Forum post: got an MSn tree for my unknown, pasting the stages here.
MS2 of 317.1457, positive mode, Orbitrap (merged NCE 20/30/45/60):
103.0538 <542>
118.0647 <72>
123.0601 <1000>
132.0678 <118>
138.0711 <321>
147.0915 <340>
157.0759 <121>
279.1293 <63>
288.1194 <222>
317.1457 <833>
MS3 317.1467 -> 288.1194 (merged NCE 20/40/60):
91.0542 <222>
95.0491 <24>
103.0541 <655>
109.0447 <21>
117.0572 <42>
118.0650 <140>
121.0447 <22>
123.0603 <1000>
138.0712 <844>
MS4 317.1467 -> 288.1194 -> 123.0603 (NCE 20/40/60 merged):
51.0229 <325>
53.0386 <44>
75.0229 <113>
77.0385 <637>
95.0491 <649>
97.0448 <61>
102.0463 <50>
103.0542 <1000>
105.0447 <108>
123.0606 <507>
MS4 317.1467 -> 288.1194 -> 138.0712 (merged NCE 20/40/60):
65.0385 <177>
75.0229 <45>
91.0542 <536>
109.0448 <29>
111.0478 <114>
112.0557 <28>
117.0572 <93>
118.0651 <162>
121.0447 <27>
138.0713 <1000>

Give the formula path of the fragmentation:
C18H19F2N2O+ -(CH3N)-> C17H16F2NO+ -(C9H8FNO)-> C8H8F+
C18H19F2N2O+ -(CH3N)-> C17H16F2NO+ -(C9H7FO)-> C8H9FN+
1. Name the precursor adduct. [M+H]+
2. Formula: C18H18F2N2O
3. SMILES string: CC(C(=O)Nc1ccc2c(c1F)CCNC2)c1ccccc1F
